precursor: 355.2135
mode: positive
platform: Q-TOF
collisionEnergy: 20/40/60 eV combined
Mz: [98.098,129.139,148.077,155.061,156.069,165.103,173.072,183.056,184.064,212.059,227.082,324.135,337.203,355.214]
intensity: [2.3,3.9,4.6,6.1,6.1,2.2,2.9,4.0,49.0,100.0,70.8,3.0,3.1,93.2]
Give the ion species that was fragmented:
[M+H]+
What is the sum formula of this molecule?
C20H26N4O2
What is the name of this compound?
N-(2-methoxyphenyl)-3-{3-[(methylamino)methyl]piperidine-1-carbonyl}pyridin-2-amine
Structural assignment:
c1(Nc2ncccc2C(=O)N2CCCC(CNC)C2)ccccc1OC
